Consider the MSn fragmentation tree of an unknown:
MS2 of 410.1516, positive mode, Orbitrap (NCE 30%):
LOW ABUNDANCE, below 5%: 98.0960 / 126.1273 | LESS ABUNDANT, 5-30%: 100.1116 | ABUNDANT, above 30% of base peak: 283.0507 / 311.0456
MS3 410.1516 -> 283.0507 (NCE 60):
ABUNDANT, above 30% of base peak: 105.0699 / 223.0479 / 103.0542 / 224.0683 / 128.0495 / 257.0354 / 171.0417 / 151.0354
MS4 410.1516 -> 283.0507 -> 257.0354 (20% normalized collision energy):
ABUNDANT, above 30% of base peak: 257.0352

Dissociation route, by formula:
C20H23F3N3OS+ -(C7H13NO)-> C13H10F3N2S+ -(C2H2)-> C11H8F3N2S+
Which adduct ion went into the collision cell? [M+H]+. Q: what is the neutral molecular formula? C20H22F3N3OS. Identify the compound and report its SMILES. n1c(C(F)(F)F)cc(-c2ccccc2)nc1SC(C)C(=O)N1CCCC(C)C1.
